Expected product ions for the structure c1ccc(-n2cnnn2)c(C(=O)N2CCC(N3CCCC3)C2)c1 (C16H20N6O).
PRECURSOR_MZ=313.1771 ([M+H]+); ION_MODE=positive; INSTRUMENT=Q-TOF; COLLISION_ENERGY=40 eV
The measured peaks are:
90.034 : 13
96.081 : 11
110.097 : 3
113.108 : 9
117.045 : 23
120.045 : 3
124.113 : 10
131.061 : 3
132.045 : 3
139.087 : 10
141.139 : 3
145.040 : 100
147.056 : 4
158.072 : 4
171.056 : 3
172.077 : 4
186.067 : 42
188.082 : 4
197.072 : 5
214.098 : 15
